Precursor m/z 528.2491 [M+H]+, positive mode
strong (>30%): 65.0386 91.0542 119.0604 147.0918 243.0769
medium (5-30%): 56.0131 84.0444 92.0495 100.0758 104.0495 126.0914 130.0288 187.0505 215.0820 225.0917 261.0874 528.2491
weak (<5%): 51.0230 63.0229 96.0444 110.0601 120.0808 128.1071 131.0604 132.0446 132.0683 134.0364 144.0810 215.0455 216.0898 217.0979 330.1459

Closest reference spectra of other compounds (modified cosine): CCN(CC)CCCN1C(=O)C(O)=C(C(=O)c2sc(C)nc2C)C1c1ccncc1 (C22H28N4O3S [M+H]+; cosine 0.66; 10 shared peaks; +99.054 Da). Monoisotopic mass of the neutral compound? 527.2420. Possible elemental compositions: C31H33N3O5 (-0.4 ppm), C19H36F2N7O6P (-2.8 ppm), C24H38FN5O3S2 (+3.4 ppm), C21H40ClF2N7S2 (-4.7 ppm); 136 CHNOPSFCl formulas within 5 ppm. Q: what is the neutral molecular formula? C31H33N3O5. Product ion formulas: 243.0769 C13H11N2O3+, 119.0604 C7H7N2+, 91.0542 C7H7+. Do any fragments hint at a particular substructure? 91.0542 = benzyl/tropylium. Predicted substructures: lactam; ketone; tertiary amine; benzene ring; pyridine; morpholine. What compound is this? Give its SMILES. Cc1cc(C(O)=C2C(=O)C(=O)N(CCCN3CCOCC3)C2c2ccncc2)ccc1OCc1ccccc1. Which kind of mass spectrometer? Orbitrap ID-X, MSn scans merged into one pseudo-MS2. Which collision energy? NCE 20/40/45/60 merged.
